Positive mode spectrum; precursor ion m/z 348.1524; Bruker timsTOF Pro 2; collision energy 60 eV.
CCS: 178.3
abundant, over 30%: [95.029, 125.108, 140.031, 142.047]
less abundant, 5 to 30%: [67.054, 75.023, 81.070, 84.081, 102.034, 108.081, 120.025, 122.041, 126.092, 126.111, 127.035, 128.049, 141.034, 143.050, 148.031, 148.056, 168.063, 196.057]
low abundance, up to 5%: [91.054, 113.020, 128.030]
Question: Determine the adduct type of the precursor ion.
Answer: [M+H]+
Question: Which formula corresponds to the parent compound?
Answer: C18H19F2N3O2
Question: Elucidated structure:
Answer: O=C1CC(c2nc(CC3CCCC3)no2)CN1c1c(F)cccc1F
Question: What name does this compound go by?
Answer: 4-[3-(cyclopentylmethyl)-1,2,4-oxadiazol-5-yl]-1-(2,6-difluorophenyl)pyrrolidin-2-one
